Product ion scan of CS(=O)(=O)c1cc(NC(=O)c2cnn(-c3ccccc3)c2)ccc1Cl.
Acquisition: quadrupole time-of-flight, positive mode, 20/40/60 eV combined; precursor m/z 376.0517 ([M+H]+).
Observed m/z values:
+++ (above 30% of base peak): 171.0561 [C10H7N2O+] 376.0523 [C17H15ClN3O3S+] | ++ (5-30%): 77.0387 [C6H5+] 104.0497 116.0500 144.0449 145.0767 [C9H9N2+] | + (below 5%): 89.0385 115.0543 118.0655 128.0499 [C9H6N+] 129.0460 143.0609 [C9H7N2+] 145.0428 203.9885 [C7H7ClNO2S+]
